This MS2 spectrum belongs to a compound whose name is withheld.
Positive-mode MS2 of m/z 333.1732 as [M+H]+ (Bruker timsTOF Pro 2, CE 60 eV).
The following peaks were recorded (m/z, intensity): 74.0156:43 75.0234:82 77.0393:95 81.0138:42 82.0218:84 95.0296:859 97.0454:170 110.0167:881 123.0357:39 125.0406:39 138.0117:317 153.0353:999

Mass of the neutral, [M+H]+ basis: 333.1732 - 1.0073 = 332.1659 Da
Candidate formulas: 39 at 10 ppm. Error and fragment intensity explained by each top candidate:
C14H22F2N4O3 -0.2 ppm, 100%
C10H21FN10S +1.2 ppm, 100%
C17H21FN4O2 +3.2 ppm, 100%
Equal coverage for C17H21FN4O2 and C14H22F2N4O3 in the MS/MS; the formula we report is C17H21FN4O2 (+3.2 ppm, RDBE 9).
Going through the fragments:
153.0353 C8H6FO2+, loss of C9H16N4
125.0406 C7H6FO+, loss of C10H16N4O
97.0454 C6H6F+, loss of C11H16N4O2
95.0296 C6H4F+, loss of C11H18N4O2
82.0218 C5H3F+, loss of C12H19N4O2
81.0138 C5H2F+, loss of C12H20N4O2
75.0234 C6H3+, loss of C11H19FN4O2
Spectrum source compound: CCn1cnnc1C1CCN(C(=O)c2cc(F)ccc2OC)CC1, C17H21FN4O2.
